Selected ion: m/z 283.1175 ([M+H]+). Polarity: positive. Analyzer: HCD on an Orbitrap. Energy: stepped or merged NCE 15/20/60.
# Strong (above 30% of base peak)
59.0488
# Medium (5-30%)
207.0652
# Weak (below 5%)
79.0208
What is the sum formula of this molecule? C14H18O6. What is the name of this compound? BIS(2-METHOXYETHYL) PHTHALATE. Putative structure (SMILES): COCCOC(=O)c1ccccc1C(=O)OCCOC.
